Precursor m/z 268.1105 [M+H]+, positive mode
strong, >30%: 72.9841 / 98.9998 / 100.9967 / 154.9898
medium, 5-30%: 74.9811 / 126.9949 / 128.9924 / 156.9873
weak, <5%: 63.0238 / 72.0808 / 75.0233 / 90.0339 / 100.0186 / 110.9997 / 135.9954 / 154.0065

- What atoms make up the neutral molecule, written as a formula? C14H18ClNO2
- Putative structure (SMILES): CCCN(CC1CC1)C(=O)c1ccc(Cl)cc1O
- Best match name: 4-chloro-N-(cyclopropylmethyl)-2-hydroxy-N-propylbenzamide
- Which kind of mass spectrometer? Bruker timsTOF Pro 2
- CE: 60 eV
- CCS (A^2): 159.6
